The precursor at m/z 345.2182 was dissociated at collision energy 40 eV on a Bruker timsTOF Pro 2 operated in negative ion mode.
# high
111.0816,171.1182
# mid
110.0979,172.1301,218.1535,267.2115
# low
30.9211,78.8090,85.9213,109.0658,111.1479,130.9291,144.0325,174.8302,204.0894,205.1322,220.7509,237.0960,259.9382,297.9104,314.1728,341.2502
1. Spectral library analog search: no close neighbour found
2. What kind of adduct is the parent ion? [M-H]-
3. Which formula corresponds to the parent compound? C20H30N2O3
4. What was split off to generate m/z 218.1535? C6H9NO2
5. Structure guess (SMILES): O=C(NC1CCOCC1)NC(c1ccccc1)C1(CO)CCCCC1
